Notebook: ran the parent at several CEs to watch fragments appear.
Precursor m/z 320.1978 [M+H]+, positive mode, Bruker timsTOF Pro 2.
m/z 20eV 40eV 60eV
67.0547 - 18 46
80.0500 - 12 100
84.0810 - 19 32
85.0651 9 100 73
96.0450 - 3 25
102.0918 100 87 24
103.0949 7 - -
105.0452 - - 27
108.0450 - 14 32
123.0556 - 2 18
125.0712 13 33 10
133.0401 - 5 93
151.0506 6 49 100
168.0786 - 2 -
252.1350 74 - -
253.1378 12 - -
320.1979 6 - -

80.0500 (C5H6N+) becomes the base peak at high energy, while 102.0918 (C5H12NO+) holds that role at low energy.
Fragments: 252.1350 C12H18N3O3+; 151.0506 C7H7N2O2+; 133.0401 C7H5N2O+; 125.0712 C6H9N2O+; 123.0556 C6H7N2O+; 108.0450 C6H6NO+; 105.0452 C6H5N2+; 102.0918 C5H12NO+
Formula: C17H25N3O3
Smiles: O=C(NCc1ccnc(OC2CCCC2)c1)NCC1CCCO1
